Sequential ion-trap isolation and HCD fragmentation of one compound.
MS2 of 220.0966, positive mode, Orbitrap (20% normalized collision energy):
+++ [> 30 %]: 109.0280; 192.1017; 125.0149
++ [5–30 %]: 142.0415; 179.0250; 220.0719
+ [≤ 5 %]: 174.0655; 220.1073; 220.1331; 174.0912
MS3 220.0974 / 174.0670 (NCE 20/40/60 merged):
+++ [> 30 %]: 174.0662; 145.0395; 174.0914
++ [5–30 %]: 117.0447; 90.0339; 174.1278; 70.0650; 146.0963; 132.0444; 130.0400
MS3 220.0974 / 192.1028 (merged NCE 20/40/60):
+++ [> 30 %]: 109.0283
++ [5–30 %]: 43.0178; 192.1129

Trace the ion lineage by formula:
C12H14NO3+, minus CH4NO gives C11H10O2+
C12H14NO3+, minus CO gives C11H14NO2+
- Adduct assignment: [M+H-H2O]+
- Assigned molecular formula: C12H15NO4
- Report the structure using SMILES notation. Cc1occc1C(=O)NC1(C(=O)O)CCCC1
